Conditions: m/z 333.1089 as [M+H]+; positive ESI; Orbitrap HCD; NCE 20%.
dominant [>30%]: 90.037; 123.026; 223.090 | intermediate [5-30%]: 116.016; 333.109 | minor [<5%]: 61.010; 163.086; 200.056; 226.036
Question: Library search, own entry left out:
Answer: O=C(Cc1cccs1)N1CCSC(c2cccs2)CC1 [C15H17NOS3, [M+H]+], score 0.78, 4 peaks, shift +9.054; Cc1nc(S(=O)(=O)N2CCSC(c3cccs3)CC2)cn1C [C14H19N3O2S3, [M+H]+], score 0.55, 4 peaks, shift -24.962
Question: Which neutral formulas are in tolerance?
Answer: C17H20N2OS2 (-0.2 ppm), C8H18ClFN6O5 (+1.5 ppm), C14H18F2N2O3S (+3.0 ppm), C12H20F4N2S2 (+3.7 ppm), C18H21O2PS (+4.9 ppm); 39 CHNOPSFCl formulas within 5 ppm
Question: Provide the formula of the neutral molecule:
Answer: C17H20N2OS2
Question: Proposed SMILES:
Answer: Cc1ccccc1NC(=O)N1CCSC(c2cccs2)CC1
